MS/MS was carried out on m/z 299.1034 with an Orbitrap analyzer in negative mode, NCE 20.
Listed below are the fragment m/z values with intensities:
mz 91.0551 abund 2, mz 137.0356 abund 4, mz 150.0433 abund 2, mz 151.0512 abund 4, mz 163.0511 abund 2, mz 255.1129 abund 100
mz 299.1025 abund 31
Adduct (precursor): [M-H]-. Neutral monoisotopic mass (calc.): 300.1110. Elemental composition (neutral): C16H16N2O4. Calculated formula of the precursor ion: C16H15N2O4-. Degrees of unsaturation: 10. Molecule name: NPPB. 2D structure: O=C(O)c1cc([N+](=O)[O-])ccc1NCCCc1ccccc1.
